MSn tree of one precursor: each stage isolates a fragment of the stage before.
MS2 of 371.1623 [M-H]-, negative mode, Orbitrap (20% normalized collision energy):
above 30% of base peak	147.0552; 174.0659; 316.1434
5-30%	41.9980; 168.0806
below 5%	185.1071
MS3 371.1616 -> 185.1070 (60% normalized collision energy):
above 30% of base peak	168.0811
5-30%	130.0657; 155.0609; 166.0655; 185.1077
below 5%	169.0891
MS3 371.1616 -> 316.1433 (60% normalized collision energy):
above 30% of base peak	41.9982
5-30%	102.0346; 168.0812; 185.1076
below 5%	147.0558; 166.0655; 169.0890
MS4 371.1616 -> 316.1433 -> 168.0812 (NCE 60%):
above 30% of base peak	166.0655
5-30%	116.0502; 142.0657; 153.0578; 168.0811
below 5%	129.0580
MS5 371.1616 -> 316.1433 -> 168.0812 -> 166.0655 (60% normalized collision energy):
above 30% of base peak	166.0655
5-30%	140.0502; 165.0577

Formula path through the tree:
C21H19N6O- -(C9H6N4O)-> C12H13N2-
{"formula": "C21H20N6O", "smiles": "O=C(NC1CCCc2c1[nH]c1ccccc21)C(c1ccccc1)n1cnnn1"}
